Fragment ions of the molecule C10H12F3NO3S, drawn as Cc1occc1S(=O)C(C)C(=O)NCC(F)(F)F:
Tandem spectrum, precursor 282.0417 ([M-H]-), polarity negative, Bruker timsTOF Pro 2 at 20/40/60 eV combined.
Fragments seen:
68.9933 8
107.0513 4
112.0205 2 <C5H3FNO->
114.0424 3
132.0268 18 <C5H4F2NO->
134.0419 22 <C5H6F2NO->
139.0213 2
152.0335 48 <C5H5F3NO->
154.0482 4 <C5H7F3NO->
195.9901 4
201.0073 100 <C5H6F3NO2S->
CCS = 162.1
